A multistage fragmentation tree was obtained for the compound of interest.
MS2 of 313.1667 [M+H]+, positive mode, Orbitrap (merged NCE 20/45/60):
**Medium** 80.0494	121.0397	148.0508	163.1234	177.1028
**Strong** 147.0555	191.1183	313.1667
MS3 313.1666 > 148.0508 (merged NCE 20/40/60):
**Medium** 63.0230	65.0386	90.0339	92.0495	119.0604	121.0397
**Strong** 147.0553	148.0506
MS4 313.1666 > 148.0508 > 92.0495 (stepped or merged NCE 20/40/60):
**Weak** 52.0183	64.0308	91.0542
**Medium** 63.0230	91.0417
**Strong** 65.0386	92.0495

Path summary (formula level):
C17H21N4O2+ -(C10H15NO)-> C7H6N3O+ -(CN2O)-> C6H6N+
Q: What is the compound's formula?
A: C17H20N4O2
Q: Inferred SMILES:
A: CCN(CC)c1ccc(C=NNC(=O)c2ccncc2)c(O)c1
